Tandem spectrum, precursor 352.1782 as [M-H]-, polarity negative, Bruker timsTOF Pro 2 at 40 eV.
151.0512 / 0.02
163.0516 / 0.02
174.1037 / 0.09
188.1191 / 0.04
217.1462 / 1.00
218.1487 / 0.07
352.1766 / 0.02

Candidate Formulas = C19H23N5O2 (+0.9 ppm), C16H27ClF3N3 (+2.6 ppm), C15H31NO6S (-4.9 ppm), C11H28ClN9S (-6.3 ppm), C16H27N5O2S (-8.7 ppm); 33 CHNOPSFCl formulas within 10 ppm
Formula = C19H23N5O2
Groups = amide; pyridine; pyrrolidine
Smiles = Cc1cncc(C(=O)N2CC(c3nc(C4CC4)n[nH]3)C(C3CC3)C2)c1O
